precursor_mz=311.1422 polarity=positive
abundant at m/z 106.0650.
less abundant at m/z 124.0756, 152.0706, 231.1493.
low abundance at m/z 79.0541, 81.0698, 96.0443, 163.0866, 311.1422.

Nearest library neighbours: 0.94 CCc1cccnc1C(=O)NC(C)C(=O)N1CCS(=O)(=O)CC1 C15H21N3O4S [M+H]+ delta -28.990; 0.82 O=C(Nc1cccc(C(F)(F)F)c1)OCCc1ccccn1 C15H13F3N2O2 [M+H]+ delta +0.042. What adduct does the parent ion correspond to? [M+H]+. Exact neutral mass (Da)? 310.1351. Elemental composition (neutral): C15H22N2O3S. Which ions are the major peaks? 231.1493 C14H19N2O+, 124.0756 C7H10NO+, 106.0650 C7H8N+. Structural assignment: CCc1cccnc1C(=O)N1CCCC(S(C)(=O)=O)CC1. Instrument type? Orbitrap ID-X. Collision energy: NCE 45%.
